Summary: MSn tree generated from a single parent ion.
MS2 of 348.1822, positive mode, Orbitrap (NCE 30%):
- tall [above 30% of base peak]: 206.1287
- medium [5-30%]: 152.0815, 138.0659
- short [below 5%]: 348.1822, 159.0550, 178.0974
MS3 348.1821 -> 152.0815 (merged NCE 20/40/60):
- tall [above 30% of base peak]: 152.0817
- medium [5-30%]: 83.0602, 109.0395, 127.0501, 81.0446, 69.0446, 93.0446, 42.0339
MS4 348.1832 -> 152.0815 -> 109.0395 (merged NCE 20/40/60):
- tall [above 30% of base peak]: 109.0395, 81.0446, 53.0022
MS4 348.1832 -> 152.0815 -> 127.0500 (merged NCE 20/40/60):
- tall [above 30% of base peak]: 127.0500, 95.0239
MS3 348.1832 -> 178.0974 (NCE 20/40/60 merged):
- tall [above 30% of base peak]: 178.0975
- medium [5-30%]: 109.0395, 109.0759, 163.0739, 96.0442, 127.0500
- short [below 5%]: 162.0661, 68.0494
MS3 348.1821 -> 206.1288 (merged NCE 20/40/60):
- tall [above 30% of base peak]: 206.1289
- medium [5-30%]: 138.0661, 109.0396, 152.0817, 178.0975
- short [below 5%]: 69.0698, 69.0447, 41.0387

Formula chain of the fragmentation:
C17H23FN5O2+ -(C10H13FN2O)-> C7H10N3O+ -(C2H5N)-> C5H5N2O+
C17H23FN5O2+ -(C8H11FN2O)-> C9H12N3O+
C17H23FN5O2+ -(C6H7FN2O)-> C11H16N3O+
ADDUCT: [M+H]+
FORMULA: C17H22FN5O2
SMILES: C1(COc2ncnc(CC)c2F)CCN(c2nccc(OC)n2)CC1
